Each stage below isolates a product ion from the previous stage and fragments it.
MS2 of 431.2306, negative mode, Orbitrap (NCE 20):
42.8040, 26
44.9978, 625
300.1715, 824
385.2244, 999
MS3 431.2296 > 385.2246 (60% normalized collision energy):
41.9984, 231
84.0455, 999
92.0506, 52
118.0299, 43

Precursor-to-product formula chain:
C22H31N4O5- -(CH2O2)-> C21H29N4O3-
Question: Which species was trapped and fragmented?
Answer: [M+HCOO]-
Question: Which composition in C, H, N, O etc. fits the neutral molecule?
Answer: C21H30N4O3
Question: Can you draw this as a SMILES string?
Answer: CN(CC1CCN(C(=O)Nc2ccccc2)CC1)C(=O)CCN1CCCC1=O
